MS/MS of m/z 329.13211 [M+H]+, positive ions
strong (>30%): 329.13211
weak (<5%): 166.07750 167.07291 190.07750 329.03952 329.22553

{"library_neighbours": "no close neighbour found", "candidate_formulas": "C16H14F2N6 (+0.1 ppm), C14H23ClF2O4 (-1.4 ppm), C17H22ClFO3 (+2.1 ppm), C15H18F2N2O4 (+4.2 ppm); 30 CHNOPSFCl formulas within 5 ppm", "formula": "C16H14F2N6", "fragments": "190.07750 C10H9FN3+", "smiles": "Fc1cnc(N2CCN(c3ncnc4ccc(F)cc34)CC2)nc1", "name": "6-fluoro-4-[4-(5-fluoropyrimidin-2-yl)piperazin-1-yl]quinazoline", "instrument": "Orbitrap ID-X", "collision_energy": "20% (normalized)"}
